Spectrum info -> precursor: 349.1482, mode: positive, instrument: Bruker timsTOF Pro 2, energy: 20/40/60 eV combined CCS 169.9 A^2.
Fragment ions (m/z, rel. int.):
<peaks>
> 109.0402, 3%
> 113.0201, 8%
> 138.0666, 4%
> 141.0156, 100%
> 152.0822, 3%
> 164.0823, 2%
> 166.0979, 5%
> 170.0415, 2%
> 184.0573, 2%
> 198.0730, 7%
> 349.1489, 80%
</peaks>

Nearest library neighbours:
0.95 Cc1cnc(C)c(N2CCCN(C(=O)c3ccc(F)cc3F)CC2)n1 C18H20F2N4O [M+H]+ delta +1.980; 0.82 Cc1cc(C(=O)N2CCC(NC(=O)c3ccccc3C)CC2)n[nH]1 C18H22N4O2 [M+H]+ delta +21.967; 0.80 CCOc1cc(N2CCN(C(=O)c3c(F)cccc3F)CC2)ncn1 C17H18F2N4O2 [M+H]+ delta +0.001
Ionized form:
[M+H]+
Formulas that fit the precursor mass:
C21H26Cl2 (-0.7 ppm), C19H22ClFN2O (+1.3 ppm), C17H18F2N4O2 (+3.3 ppm); 71 CHNOPSFCl formulas within 10 ppm
So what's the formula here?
C17H18F2N4O2
Predicted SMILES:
COc1ccnc(N2CCCN(C(=O)c3c(F)cccc3F)CC2)n1
Which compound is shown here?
1-(2,6-difluorobenzoyl)-4-(4-methoxypyrimidin-2-yl)-1,4-diazepane
